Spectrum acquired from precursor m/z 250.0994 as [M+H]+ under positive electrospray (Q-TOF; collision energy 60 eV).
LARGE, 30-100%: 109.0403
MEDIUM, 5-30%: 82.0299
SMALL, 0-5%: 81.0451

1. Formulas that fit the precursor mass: C12H12FN3O2 (+3.1 ppm), C11H17ClFNO2 (-4.3 ppm), C12H15N3OS (-5.9 ppm), C6H14F3N3O4 (-6.1 ppm), C7H12F5N3O (+8.3 ppm); 13 CHNOPSFCl formulas within 10 ppm
2. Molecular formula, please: C12H12FN3O2
3. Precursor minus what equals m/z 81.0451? C8H8FNO2
4. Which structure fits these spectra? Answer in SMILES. COc1cc(F)ccc1NC(=O)c1cnn(C)c1
